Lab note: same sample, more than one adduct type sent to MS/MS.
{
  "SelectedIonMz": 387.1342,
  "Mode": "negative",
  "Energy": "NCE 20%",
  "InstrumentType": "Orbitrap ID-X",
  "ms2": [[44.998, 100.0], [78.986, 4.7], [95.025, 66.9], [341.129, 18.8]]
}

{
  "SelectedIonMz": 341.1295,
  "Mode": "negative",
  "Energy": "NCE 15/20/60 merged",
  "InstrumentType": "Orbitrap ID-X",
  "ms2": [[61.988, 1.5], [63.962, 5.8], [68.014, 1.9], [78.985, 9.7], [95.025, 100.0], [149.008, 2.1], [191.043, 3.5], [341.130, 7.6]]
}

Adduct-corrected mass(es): 342.1360 from 387.1342 as [M+HCOO]-, 342.1368 from 341.1295 as [M-H]-.
What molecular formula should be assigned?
C14H22N4O4S
What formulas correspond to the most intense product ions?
from the [M-H]- precursor, 95.025 C4H3N2O-, 78.985 CH3O2S-, 63.962 O2S-
2D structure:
CN(CC(=O)NC1CCC(Oc2ncccn2)CC1)S(C)(=O)=O
